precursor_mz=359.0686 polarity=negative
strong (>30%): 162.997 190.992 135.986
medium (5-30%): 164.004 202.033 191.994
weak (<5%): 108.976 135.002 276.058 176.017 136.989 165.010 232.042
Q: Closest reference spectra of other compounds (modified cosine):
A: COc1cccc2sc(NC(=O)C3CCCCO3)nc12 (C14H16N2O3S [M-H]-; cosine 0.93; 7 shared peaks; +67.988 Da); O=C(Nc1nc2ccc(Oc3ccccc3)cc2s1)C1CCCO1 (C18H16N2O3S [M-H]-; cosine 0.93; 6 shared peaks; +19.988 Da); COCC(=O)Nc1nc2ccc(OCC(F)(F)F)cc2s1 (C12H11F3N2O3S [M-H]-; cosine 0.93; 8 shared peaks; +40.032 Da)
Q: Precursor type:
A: [M-H]-
Q: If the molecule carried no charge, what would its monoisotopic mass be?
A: 360.0755
Q: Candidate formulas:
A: C9H14F6N2O6 (+0.8 ppm), C15H15F3N2O3S (+0.9 ppm), C11H14FN6O5P (+3.2 ppm), C9H18ClFN6O4S (-6.7 ppm), C13H9FN8O4 (+7.8 ppm); 140 CHNOPSFCl formulas within 10 ppm
Q: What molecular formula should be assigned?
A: C15H15F3N2O3S
Q: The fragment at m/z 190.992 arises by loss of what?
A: C7H11F3O
Q: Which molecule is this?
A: N-[6-(2,2,2-trifluoroethoxy)-1,3-benzothiazol-2-yl]oxane-4-carboxamide
Q: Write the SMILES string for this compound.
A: c12cc(OCC(F)(F)F)ccc1nc(NC(=O)C1CCOCC1)s2
Q: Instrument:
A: Bruker timsTOF Pro 2
Q: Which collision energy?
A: 60 eV
Q: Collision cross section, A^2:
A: 185.2
